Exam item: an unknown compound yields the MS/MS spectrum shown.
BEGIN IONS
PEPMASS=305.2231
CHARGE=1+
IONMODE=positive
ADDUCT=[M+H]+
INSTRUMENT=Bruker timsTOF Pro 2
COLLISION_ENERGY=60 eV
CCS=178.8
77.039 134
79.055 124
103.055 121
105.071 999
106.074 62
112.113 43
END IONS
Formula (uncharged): C18H28N2O2. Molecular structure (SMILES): Cc1ccccc1CNC(=O)CN(C(C)C)C1CCOCC1.
